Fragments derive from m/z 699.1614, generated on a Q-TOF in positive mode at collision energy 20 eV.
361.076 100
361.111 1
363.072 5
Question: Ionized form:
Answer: [2M+Na]+
Question: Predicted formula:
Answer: C16H19ClN2O2S
